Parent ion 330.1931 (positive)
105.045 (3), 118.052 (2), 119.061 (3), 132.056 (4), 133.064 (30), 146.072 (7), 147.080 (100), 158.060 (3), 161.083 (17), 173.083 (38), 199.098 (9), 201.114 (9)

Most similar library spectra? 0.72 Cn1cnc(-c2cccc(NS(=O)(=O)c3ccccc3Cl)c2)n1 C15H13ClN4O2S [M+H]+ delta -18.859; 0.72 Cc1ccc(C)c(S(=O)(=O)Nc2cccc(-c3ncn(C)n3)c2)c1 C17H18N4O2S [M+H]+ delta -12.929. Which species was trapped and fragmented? [M+H]+. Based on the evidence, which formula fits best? C17H23N5O2. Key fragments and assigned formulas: 201.114 C11H13N4+; 199.098 C11H11N4+; 173.083 C9H9N4+; 161.083 C8H9N4+; 146.072 C8H8N3+; 133.064 C9H9O+; 132.056 C7H6N3+; 105.045 C6H5N2+. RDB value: 9. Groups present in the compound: amide, methoxy, pyridine, pyrrolidine, pyrazole. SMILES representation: COC1CC(C(=O)N2CCCC2)N(c2ccnc3c2cnn3C)C1. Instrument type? Bruker timsTOF Pro 2. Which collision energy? 60 eV. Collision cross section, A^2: 177.5.
